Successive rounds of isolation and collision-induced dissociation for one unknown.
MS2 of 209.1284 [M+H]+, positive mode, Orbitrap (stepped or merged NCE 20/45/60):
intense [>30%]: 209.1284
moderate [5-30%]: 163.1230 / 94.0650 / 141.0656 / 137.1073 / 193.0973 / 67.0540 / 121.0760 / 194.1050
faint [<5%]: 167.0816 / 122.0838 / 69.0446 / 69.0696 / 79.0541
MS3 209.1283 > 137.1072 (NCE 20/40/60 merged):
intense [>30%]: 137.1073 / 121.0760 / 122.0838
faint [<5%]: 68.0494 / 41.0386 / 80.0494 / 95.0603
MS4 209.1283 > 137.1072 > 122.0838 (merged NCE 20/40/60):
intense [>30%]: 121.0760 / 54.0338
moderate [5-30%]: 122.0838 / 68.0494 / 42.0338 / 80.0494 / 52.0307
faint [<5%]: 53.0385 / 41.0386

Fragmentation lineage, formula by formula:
C11H17N2O2+ -(C3H4O2)-> C8H13N2+ -(CH3)-> C7H10N2+
{"formula": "C11H16N2O2", "smiles": "c12nc(C(C)C)[nH]c1CC(C(=O)O)CC2"}
